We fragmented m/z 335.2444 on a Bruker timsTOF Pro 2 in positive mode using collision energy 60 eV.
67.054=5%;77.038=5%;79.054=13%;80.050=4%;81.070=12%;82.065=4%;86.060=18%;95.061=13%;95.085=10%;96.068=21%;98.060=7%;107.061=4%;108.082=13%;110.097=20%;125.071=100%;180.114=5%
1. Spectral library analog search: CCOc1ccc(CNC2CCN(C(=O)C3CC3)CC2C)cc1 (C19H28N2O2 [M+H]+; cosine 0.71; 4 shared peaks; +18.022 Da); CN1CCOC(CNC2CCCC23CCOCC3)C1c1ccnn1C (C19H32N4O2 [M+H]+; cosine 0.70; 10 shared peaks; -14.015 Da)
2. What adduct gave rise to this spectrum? [M+H]+
3. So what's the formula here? C18H30N4O2
4. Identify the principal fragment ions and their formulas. 125.071 C6H9N2O+; 110.097 C7H12N+; 108.082 C7H10N+; 96.068 C5H8N2+; 86.060 C4H8NO+
5. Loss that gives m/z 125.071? C12H22N2O
6. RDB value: 6
7. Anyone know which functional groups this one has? secondary amine, tertiary amine, morpholine, pyrazole
8. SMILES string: CN1CCOC(CNC2CCOC3(CCC3)C2)C1c1ccnn1C
